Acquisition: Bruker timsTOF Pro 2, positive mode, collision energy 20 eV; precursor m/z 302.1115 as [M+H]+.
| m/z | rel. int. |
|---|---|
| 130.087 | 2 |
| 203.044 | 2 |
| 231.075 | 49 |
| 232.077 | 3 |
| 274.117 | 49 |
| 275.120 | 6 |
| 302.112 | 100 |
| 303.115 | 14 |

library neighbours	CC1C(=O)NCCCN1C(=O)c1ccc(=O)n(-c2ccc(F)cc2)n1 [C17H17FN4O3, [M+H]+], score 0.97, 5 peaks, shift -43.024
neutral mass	301.1038
formula	C13H14F3N3O2
neutral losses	CO (carbon monoxide) to 274.117
smiles	CC1C(=O)NCCCN1C(=O)c1cccc(C(F)(F)F)n1
